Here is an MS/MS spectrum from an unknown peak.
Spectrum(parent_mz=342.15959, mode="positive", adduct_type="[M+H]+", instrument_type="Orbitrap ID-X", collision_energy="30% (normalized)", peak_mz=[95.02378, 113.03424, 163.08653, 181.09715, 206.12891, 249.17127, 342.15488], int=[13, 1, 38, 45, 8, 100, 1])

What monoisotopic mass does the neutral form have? 341.1522
Elemental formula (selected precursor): C14H24N5O3S+
Which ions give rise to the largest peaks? 249.17127 C13H21N4O+; 206.12891 C11H16N3O+; 163.08653 C9H11N2O+; 95.02378 C4H3N2O+
Suggest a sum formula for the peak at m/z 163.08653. C9H11N2O+
Neutral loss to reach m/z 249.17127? CH3NO2S
Molecular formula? C14H23N5O3S
Functional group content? amide; sulfonamide; piperazine; pyrazole
Identify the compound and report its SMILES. CNS(=O)(=O)N1CCN(C(=O)c2ccn(C3CCCC3)n2)CC1
